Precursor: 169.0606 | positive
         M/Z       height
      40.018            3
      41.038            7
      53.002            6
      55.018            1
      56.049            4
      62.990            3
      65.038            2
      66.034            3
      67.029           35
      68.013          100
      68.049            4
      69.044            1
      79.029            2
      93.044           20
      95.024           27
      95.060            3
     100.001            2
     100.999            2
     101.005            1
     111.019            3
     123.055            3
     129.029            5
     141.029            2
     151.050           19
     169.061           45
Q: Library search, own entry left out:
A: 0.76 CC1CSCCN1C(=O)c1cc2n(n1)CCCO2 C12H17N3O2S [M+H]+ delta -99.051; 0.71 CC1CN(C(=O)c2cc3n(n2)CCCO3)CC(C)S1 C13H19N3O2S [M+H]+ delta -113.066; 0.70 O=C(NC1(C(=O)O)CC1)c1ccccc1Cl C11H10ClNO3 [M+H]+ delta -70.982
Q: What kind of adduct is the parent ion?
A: [M+H]+
Q: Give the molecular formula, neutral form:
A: C7H8N2O3
Q: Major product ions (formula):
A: 95.024 C4H3N2O+; 93.044 C5H5N2+; 67.029 C3H3N2+
Q: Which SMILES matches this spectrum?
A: O=C(O)c1cc2n(n1)CCCO2
Q: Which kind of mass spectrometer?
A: Orbitrap ID-X
Q: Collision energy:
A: NCE 60%
